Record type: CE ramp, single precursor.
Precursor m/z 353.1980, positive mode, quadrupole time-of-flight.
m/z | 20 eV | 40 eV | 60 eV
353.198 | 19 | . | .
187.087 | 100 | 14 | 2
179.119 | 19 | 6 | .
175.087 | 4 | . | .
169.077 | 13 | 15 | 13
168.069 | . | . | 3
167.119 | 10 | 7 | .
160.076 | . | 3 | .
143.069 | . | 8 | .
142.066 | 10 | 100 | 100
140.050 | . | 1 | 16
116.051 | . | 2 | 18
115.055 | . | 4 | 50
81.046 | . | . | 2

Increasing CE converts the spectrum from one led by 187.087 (C11H11N2O+) to one led by 142.066 (C10H8N+).
1. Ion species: [M+H]+
2. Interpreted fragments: 187.087 C11H11N2O+; 179.119 C10H15N2O+; 169.077 C11H9N2+; 142.066 C10H8N+; 140.050 C10H6N+; 116.051 C8H6N+
3. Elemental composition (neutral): C20H24N4O2
4. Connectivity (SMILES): C1(CNc2nc3ccccc3cc2CO)CCOC1c1cnn(CC)c1
